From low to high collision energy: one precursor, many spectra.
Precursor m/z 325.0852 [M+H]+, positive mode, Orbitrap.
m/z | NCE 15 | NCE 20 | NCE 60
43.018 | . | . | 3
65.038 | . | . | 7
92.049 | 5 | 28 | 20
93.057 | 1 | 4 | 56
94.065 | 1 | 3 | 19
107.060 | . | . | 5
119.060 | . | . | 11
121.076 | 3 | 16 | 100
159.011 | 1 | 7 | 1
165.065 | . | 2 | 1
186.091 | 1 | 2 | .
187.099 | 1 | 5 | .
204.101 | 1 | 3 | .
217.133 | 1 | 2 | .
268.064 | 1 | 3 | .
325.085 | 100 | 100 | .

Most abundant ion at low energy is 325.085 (C14H17N2O5S+); at high energy it is 121.076 (C7H9N2+).
Q: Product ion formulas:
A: 121.076 C7H9N2+; 119.060 C7H7N2+; 94.065 C6H8N+; 93.057 C6H7N+; 92.049 C6H6N+
Q: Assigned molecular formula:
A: C14H16N2O5S
Q: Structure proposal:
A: Cc1cc(S(=O)(=O)N(CC(=O)O)Cc2cccnc2)c(C)o1
